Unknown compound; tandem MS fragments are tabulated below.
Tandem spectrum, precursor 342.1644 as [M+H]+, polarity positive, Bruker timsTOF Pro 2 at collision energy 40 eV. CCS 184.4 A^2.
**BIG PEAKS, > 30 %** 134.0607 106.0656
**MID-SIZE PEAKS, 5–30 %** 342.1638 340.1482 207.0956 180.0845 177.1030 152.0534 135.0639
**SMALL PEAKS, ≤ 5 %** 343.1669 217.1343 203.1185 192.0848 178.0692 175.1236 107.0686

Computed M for [M+H]+: 342.1644 - 1.0073 = 341.1571
Formula: C19H23N3OS, +2.8 ppm, RDBE 10 (one of 45 candidates at 10 ppm).
Fragment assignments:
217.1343 C13H17N2O+, loss of C6H7NS
207.0956 C11H15N2S+, loss of C8H9NO
203.1185 C12H15N2O+, loss of C7H9NS
180.0845 C10H14NS+, loss of C9H10N2O
178.0692 C10H12NS+, loss of C9H12N2O
177.1030 C10H13N2O+, loss of C9H11NS
152.0534 C8H10NS+, loss of C11H14N2O
134.0607 C8H8NO+, loss of C11H16N2S
106.0656 C7H8N+, loss of C12H16N2OS
Structural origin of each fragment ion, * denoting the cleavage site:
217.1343 *C1CCCN(Cc2ccc(C(N)=O)cc2)C1
207.0956 *N1CCCC(c2nc3c(s2)CCC3)C1
203.1185 *CCCN(C*)Cc1ccc(C(N)=O)cc1
134.0607 *Cc1ccc(C(N)=O)cc1
Formula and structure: C19H23N3OS; NC(=O)c1ccc(CN2CCCC(c3nc4c(s3)CCC4)C2)cc1
